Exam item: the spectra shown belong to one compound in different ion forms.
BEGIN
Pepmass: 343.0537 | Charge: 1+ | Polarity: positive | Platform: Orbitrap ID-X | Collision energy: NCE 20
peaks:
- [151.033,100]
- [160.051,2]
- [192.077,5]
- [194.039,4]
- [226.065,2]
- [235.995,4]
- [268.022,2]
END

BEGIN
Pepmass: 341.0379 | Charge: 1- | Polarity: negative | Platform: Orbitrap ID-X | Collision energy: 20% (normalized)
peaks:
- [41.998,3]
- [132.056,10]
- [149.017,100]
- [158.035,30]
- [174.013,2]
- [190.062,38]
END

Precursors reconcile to 342.0464 from 343.0537 as [M+H]+, 342.0452 from 341.0379 as [M-H]-.
MolecularFormula: C12H14N4O4S2. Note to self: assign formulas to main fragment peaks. from the [M+H]+ precursor, 235.995 C9H6N3OS2+; 194.039 C8H8N3OS+; 192.077 C9H10N3O2+; 151.033 C7H7N2S+. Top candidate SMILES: COC(=O)N=C(S)Nc1ccccc1NC(S)=NC(=O)OC. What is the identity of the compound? dimethyl 4,4-o-phenylene-bis (3-thiophanate).
